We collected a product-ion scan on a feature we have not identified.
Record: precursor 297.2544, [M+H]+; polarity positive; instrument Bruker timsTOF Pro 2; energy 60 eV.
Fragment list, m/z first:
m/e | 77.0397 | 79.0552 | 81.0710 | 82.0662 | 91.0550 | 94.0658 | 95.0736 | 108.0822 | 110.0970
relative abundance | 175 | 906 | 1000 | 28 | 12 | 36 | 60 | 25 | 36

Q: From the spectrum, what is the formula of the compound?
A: C17H32N2O2
Q: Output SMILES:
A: CC(C)COC1CC(N(CC(N)=O)C2CCCC2)C1(C)C
